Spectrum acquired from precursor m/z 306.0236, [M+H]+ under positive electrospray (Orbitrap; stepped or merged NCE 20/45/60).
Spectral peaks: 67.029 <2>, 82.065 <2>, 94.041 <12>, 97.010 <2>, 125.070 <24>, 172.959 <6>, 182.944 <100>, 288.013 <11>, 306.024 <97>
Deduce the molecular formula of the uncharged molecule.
C13H12BrN3O
SMILES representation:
Cc1cc(C)nc(NC(=O)c2ccccc2Br)n1
